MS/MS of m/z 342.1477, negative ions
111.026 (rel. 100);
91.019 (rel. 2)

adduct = [M+HCOO]-
neutral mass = 297.1489
formula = C14H20FN3O3
smiles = CC(C)(CNC(=O)NCCOc1cccc(F)c1)C(N)=O
instrument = Bruker timsTOF Pro 2
collision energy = 40 eV
ccs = 183.6
